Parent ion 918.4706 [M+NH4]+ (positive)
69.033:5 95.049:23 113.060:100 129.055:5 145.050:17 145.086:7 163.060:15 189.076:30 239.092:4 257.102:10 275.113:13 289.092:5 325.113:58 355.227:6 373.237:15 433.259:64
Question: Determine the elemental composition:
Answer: C44H68O19
Question: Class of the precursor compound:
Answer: Steroids and steroid derivatives / Steroid lactones
Question: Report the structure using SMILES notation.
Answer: COC1CC(OC2CCC3(C)C(CCC4C3CCC3(C)C(C5=CC(=O)OC5)C(OC(C)=O)CC43O)C2)OC(C)C1OC1OC(COC2OC(CO)C(O)C(O)C2O)C(O)C(O)C1O
Question: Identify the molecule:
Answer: challenge-055
Question: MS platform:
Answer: Orbitrap ID-X
Question: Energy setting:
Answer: NCE 15%
